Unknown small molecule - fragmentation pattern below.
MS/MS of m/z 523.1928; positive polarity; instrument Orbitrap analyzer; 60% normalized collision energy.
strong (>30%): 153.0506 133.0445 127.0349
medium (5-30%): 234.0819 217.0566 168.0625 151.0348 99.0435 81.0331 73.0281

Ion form [M+H]+; neutral M computed as 523.1928 - 1.0073 = 522.1855.
formula_candidates=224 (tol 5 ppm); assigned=C23H28F2N6O4S; error=-1.1 ppm; rdbe=12
Reading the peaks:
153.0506 C9H7F2+, loss of C14H22N6O4S
151.0348 C9H5F2+, loss of C14H24N6O4S
133.0445 C9H6F+, loss of C14H23FN6O4S
127.0349 C7H5F2+, loss of C16H24N6O4S
73.0281 C3H5O2+, loss of C20H24F2N6O2S
The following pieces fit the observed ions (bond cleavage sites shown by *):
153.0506 *C1CC1c1ccc(F)c(F)c1
151.0348 *C1CC1c1ccc(F)c(F)c1
127.0349 *C(*)c1ccc(F)c(F)c1
73.0281 *C(*)OCCO
What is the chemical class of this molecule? Organoheterocyclic compounds / Triazolopyrimidines
Solution: Ticagrelor (C23H28F2N6O4S), SMILES CCCSc1nc(NC2CC2c2ccc(F)c(F)c2)c2nnn(C3CC(OCCO)C(O)C3O)c2n1.
